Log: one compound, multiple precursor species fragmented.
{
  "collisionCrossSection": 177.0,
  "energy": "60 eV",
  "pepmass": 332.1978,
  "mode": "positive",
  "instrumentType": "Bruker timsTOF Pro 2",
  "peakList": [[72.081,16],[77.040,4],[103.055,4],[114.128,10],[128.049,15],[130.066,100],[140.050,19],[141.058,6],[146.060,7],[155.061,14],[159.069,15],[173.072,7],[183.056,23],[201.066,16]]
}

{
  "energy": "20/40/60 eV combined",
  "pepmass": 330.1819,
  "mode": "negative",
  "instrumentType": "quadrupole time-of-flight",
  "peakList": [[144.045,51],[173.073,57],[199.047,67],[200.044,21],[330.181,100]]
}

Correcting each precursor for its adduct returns 331.1905 from 332.1978 as [M+H]+; 331.1892 from 330.1819 as [M-H]-.
{"formula": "C18H25N3O3", "fragments": "from the [M-H]- precursor, 173.073 C10H9N2O-; 144.045 C9H6NO-", "smiles": "CC(C)N(CC(C)(C)O)C(=O)NCc1cc(=O)[nH]c2ccccc12", "name": "3-(2-hydroxy-2-methylpropyl)-1-[(2-oxo-1,2-dihydroquinolin-4-yl)methyl]-3-(propan-2-yl)urea"}
